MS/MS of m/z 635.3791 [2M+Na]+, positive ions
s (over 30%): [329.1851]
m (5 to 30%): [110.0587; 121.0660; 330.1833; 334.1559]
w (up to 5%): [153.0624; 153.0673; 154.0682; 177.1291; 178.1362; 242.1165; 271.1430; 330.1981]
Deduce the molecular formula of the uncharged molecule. C17H26N2O3. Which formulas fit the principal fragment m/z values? 121.0660 C8H9O+; 110.0587 C4H9NNaO+. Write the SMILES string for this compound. CC(C)COc1ccc(C(C)NC(=O)N2CCCCO2)cc1. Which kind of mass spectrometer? Bruker timsTOF Pro 2. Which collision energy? 60 eV. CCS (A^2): 250.4.
